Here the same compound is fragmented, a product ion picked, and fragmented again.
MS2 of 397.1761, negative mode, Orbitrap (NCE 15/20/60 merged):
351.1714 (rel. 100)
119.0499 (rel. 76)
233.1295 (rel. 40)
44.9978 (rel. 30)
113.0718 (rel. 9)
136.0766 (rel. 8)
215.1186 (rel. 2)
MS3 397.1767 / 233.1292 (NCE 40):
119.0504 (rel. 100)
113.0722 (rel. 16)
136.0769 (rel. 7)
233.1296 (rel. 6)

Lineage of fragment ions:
C22H25N2O5-, minus C9H8O3 gives C13H17N2O2-
Adduct: [M+HCOO]-
Formula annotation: C21H24N2O3
SMILES: CC(NC(=O)C1CCCN1C(=O)Cc1ccccc1)c1cccc(O)c1
